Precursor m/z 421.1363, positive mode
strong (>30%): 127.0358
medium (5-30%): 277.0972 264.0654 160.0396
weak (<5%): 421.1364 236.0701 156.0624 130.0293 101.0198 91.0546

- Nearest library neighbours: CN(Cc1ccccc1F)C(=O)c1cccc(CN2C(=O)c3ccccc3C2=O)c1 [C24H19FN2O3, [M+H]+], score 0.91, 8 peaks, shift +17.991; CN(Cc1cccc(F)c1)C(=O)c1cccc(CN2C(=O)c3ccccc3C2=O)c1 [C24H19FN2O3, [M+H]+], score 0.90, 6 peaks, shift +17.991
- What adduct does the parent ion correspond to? [M+H]+
- Formulas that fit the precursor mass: C24H18F2N2O3 (+1.1 ppm), C19H24F3O5P (-5.5 ppm), C15H26F2O9S (+5.9 ppm), C22H18ClFN6 (+5.9 ppm), C18H23ClF2N2O5 (+6.3 ppm); 214 CHNOPSFCl formulas within 10 ppm
- Chemical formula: C24H18F2N2O3
- Fragmentation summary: 264.0654 C16H10NO3+, 160.0396 C9H6NO2+, 127.0358 C7H5F2+
- Name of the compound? N-[(3,4-difluorophenyl)methyl]-4-[(1,3-dioxo-2,3-dihydro-1H-isoindol-2-yl)methyl]-N-methylbenzamide
- Structure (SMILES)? CN(Cc1ccc(F)c(F)c1)C(=O)c1ccc(CN2C(=O)c3ccccc3C2=O)cc1
- Which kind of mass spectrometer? Bruker timsTOF Pro 2
- Which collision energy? 40 eV
- Collision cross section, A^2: 202.6
